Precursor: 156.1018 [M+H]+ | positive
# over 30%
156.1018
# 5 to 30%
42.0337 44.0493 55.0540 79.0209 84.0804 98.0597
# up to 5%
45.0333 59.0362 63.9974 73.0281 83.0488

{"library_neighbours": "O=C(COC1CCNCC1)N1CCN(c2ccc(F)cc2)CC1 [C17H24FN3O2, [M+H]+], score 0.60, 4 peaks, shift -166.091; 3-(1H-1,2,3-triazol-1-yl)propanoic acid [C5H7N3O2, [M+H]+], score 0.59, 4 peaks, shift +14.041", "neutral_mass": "155.0946", "formula": "C8H13NO2", "class": "Organoheterocyclic compounds > Oxazinanes > Morpholines", "smiles": "CN1C2CC(O)CC1C1OC12", "name": "Scopine", "reported_from": "Datura stramonium, Anthocercis myosotidea", "instrument": "Orbitrap ID-X", "collision_energy": "stepped or merged NCE 20/45/60"}
